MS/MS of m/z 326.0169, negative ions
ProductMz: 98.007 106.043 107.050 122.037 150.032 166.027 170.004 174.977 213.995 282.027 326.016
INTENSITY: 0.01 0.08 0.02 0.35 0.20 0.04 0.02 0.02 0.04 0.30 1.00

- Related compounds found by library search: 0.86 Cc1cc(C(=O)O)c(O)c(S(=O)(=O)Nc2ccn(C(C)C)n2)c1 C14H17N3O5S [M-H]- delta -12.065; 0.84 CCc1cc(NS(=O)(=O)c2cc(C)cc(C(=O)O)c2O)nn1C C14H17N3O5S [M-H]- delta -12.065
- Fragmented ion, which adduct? [M-H]-
- Anyone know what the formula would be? C13H13NO5S2
- Fragment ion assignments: 282.027 C12H12NO3S2-; 150.032 C8H6O3-; 122.037 C7H6O2-; 106.043 C7H6O-
- Which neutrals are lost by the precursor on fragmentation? CO2 (carbon dioxide) to 282.027
- What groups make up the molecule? carboxylic acid, phenol, sulfonamide, benzene ring, thiophene
- Resolved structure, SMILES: Cc1cc(C(=O)O)c(O)c(S(=O)(=O)Nc2cscc2C)c1
- MS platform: Bruker timsTOF Pro 2
- Which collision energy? 20/40/60 eV combined
- CCS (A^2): 166.6
